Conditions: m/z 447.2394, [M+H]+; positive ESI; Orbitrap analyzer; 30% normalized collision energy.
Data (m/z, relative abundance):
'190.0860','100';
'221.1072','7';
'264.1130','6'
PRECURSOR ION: C26H31N4O3+
FORMULA: C26H30N4O3
RDBE: 14
SMILES: Cc1nc2ccccc2c(=O)n1CC1CCN(C(=O)c2ccc(N3CCOCC3)cc2)CC1
